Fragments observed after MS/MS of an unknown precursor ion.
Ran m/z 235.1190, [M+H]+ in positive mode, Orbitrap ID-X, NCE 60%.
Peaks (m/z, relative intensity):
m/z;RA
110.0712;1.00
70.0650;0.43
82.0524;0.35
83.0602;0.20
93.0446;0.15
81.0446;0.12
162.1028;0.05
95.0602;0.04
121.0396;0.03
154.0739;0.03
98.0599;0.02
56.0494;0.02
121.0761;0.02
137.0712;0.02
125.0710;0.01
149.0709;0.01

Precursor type [M+H]+; M(neutral) = 235.1190 - 1.0073 = 234.1117 Da.
Tolerance 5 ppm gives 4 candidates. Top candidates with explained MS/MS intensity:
C11H14N4O2 +0.2 ppm, 100%
C6H15ClN8 +3.9 ppm, 89%
C8H15FN4O3 -4.7 ppm, 89%
C11H14N4O2 accounts for m/z 162.1028 as C9H12N3+, something the runner-up C6H15ClN8 cannot do.
Looks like C11H14N4O2 is the answer: fragments fit, +0.2 ppm, RDBE 7.
Major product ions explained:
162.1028 C9H12N3+, loss of C2H3NO2
110.0712 C5H8N3+, loss of C6H7NO2; histidine immonium
93.0446 C5H5N2+, loss of C6H10N2O2
83.0602 C4H7N2+, loss of C7H8N2O2
82.0524 C4H6N2+, loss of C7H9N2O2
81.0446 C4H5N2+, loss of C7H10N2O2
70.0650 C4H8N+, loss of C7H7N3O2; pyrrolinium (proline/pyrrolidine immonium)
Substructure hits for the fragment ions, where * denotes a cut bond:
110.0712 *NC(*)Cc1cnc[nH]1
93.0446 *C(*)Cc1cnc[nH]1
83.0602 *Cc1cnc[nH]1
82.0524 *Cc1cnc[nH]1
The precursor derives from Cyclo(his-pro) (C11H14N4O2), SMILES O=C1NC(Cc2cnc[nH]2)C(=O)N2CCCC12.
Stereochemistry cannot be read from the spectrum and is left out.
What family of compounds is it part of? Carboxylic acids and derivatives / Amino acids, peptides, and analogues
